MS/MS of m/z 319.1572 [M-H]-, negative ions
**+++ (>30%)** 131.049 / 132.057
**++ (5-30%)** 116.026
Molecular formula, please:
C19H20N4O
Annotation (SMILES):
c1ccccc1C1(CNC(=O)c2ccnc3[nH]c(C)nc23)CCC1
MS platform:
Bruker timsTOF Pro 2
Which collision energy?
60 eV
CCS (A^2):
179.8
